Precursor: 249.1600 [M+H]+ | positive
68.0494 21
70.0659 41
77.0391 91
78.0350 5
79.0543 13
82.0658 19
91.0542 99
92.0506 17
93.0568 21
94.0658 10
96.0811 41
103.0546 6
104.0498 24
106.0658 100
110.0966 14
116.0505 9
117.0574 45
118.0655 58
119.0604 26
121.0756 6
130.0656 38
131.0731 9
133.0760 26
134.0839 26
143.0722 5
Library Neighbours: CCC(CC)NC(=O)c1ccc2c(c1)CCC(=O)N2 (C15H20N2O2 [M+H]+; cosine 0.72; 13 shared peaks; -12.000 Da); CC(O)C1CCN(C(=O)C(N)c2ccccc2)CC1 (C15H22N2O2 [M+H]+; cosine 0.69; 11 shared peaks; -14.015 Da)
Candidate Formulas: C14H20N2O2 (+1.0 ppm), C11H21FN2O3 (-3.6 ppm), C12H25O3P (-5.7 ppm); 7 CHNOPSFCl formulas within 10 ppm
Formula: C14H20N2O2
Fragments: 106.0658 C7H8N+; 91.0542 C7H7+; 77.0391 C6H5+
Rdbe: 6
Groups: carboxylic acid; tertiary amine; aniline nitrogen; benzene ring; pyrrolidine
Smiles: CCC(C(=O)O)N1CCC(Nc2ccccc2)C1
Instrument: Bruker timsTOF Pro 2
Collision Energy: 60 eV
Ccs: 157.5
